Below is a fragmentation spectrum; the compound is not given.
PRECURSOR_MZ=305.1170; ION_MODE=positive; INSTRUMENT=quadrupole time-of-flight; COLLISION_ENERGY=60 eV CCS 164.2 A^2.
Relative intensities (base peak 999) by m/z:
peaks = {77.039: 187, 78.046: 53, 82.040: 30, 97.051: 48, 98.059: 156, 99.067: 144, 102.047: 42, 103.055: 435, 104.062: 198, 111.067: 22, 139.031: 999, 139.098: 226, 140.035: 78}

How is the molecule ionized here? [M+H]+
State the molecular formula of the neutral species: C15H17ClN4O
Resolved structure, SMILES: Cc1cccc(CC(=O)Nc2nnc(C)n2C2CC2)c1Cl
